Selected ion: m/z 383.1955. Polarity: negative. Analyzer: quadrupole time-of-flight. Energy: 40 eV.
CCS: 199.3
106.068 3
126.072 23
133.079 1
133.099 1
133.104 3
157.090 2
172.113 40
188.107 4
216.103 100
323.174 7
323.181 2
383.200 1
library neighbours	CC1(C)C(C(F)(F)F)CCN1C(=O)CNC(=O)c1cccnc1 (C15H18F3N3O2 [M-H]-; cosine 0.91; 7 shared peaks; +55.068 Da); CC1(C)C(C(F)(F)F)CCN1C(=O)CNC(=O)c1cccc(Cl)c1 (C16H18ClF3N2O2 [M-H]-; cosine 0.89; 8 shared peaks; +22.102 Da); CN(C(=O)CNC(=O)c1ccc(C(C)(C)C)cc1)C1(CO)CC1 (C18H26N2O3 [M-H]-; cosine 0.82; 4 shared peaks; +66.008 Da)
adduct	[M-H]-
formula	C20H27F3N2O2
fragments	323.174 C18H22F3N2-; 216.103 C13H14NO2-; 188.107 C12H14NO-; 172.113 C12H14N-; 126.072 C7H9FN-
smiles	CC(C)(C)c1ccc(C(=O)NCC(=O)N2CCC(C(F)(F)F)C2(C)C)cc1
name	4-tert-butyl-N-{2-[2,2-dimethyl-3-(trifluoromethyl)pyrrolidin-1-yl]-2-oxoethyl}benzamide
